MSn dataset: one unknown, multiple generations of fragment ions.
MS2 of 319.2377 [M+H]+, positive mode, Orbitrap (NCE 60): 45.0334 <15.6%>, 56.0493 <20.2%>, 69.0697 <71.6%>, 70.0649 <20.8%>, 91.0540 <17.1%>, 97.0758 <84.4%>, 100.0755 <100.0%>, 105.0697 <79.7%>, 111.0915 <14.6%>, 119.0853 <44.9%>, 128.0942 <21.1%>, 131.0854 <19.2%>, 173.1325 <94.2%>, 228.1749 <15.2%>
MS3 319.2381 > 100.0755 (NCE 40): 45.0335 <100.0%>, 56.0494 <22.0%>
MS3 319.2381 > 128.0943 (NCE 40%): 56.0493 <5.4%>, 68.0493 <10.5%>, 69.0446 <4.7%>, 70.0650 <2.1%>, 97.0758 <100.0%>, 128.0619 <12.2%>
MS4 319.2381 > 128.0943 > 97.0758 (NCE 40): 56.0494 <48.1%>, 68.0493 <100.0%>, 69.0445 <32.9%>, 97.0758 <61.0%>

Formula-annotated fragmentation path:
C19H31N2O2+ -(C14H21NO)-> C5H10NO+
C19H31N2O2+ -(C13H19O)-> C6H12N2O+ -(CH3O)-> C5H9N2+
What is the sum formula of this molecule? C19H30N2O2. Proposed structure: OCCN1CCN(CC(O)c2ccc(C3CCCC3)cc2)CC1. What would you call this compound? 1-(4-cyclopentylphenyl)-2-[4-(2-hydroxyethyl)-1-piperazinyl]ethanol.
